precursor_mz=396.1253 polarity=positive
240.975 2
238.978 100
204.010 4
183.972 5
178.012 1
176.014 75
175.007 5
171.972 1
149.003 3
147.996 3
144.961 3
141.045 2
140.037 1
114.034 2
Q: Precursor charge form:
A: [M+H]+
Q: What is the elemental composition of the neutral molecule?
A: C19H23Cl2N3O2
Q: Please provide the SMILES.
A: CC(C)COC1CCN(C(=O)c2ccn(-c3ccc(Cl)c(Cl)c3)n2)CC1
Q: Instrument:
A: Bruker timsTOF Pro 2
Q: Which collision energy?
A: 60 eV
Q: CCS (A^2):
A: 202.0
